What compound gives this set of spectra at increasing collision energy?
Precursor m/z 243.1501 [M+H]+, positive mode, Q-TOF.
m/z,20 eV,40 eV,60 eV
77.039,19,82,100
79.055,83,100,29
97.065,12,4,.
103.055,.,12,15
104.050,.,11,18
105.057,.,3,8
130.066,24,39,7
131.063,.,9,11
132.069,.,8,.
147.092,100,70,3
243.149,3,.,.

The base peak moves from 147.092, C9H11N2+, at the lowest energy to 77.039, C6H5+, at the highest.
1. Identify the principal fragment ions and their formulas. 147.092 C9H11N2+, 131.063 C8H7N2+, 130.066 C9H8N+, 104.050 C7H6N+, 103.055 C8H7+, 97.065 C6H9O+, 79.055 C6H7+, 77.039 C6H5+
2. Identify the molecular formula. C15H18N2O
3. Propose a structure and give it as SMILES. C1(NC(C)c2cccc(C#N)c2)C=CC(CO)C1
4. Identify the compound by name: 3-(1-{[(1S,4R)-4-(hydroxymethyl)cyclopent-2-en-1-yl]amino}ethyl)benzonitrile
